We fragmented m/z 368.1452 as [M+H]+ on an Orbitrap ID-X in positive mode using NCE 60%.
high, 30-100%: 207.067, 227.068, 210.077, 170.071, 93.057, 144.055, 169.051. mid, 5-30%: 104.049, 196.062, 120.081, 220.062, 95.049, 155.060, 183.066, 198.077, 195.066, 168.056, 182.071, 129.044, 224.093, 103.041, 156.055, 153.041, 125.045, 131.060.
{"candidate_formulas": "C12H25F3NO6P (+2.1 ppm), C17H19F6NO (+2.3 ppm), C17H17N7O3 (-3.7 ppm), C16H24ClF2NO4 (+4.7 ppm); 41 CHNOPSFCl formulas within 5 ppm", "formula": "C17H17N7O3", "smiles": "CCOC(=O)Cc1nnc2c(N(CC)c3ccccc3)nc3nonc3n12"}
